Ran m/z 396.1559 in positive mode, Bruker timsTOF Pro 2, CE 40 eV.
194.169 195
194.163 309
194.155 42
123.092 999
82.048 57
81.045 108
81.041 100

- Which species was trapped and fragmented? [M+Na]+
- Formula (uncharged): C19H24ClN5O
- Assigned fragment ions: 123.092 C7H11N2+; 81.045 C4H5N2+
- Total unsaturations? 10
- What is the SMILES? c1(Cl)ccccc1-c1nnc(CN(CCC)Cc2ccn(C(C)C)n2)o1
